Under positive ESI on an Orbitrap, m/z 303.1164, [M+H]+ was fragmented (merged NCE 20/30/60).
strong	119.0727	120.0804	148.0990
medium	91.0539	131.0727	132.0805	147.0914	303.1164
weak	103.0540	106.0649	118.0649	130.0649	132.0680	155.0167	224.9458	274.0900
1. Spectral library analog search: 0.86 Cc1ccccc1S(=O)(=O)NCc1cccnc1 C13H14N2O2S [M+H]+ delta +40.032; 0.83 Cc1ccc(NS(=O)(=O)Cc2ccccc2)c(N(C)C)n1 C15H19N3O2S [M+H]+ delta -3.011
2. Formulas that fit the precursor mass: C16H18N2O2S (+0.7 ppm), C13H22ClF3S (+2.8 ppm), C13H16F6O (-4.7 ppm); 23 CHNOPSFCl formulas within 5 ppm
3. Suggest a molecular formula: C16H18N2O2S
4. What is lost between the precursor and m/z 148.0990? C7H7O2S
